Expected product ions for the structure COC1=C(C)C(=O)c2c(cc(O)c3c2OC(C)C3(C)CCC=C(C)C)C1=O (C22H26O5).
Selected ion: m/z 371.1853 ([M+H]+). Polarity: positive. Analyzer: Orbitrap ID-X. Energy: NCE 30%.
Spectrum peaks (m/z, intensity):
> 30 % at m/z 69.0696 / 247.0602 / 261.0757.
5–30 % at m/z 233.0810 / 287.0918 / 289.1075 / 301.1077 / 315.1232.
